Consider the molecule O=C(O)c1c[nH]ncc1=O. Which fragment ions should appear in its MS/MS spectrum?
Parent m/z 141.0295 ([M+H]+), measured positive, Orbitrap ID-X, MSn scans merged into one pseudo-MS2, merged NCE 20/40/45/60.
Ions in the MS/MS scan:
68.013 9
68.997 9
79.029 6 C4H3N2+
95.024 28 C4H3N2O+
97.040 8 C4H5N2O+
123.019 3 C5H3N2O2+
141.029 100 C5H5N2O3+
